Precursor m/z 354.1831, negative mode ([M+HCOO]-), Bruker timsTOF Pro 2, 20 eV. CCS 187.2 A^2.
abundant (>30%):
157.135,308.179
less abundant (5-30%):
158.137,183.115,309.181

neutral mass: 309.1853
candidate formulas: C16H24FN3O2 (-1.2 ppm), C19H23N3O (+2.5 ppm), C17H28NO2P (-2.8 ppm), C14H29FNO3P (-6.5 ppm); 15 CHNOPSFCl formulas within 10 ppm
formula: C16H24FN3O2
fragments: 308.179 C16H23FN3O2-; 157.135 C8H17N2O-
smiles: CCCNC(=O)C(CCC)NC(=O)NCc1ccc(F)cc1
